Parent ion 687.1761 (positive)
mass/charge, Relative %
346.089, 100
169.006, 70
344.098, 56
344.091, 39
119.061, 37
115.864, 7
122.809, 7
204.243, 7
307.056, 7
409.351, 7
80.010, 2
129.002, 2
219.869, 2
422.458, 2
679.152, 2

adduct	[2M+H]+
neutral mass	343.0836
formula	C16H14ClN5O2
smiles	COc1ccc(Cl)cc1C(=O)Nc1ccc(-n2cnnn2)c(C)c1
instrument	Bruker timsTOF Pro 2
collision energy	40 eV
ccs	258.6
